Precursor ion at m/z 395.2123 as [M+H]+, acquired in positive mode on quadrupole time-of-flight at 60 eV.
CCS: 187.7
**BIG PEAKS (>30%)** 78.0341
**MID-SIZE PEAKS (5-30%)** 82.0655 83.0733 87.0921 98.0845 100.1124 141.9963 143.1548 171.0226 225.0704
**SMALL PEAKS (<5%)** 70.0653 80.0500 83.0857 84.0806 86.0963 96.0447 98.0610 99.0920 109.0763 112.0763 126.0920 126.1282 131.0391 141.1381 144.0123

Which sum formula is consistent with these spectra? C19H30N4O3S. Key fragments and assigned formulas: 143.1548 C8H19N2+; 141.9963 C5H4NO2S+; 100.1124 C6H14N+; 82.0655 C5H8N+; 78.0341 C5H4N+. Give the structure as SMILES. CC(C)C1CN(C)CCN1C(=O)C1CCN(S(=O)(=O)c2cccnc2)CC1.
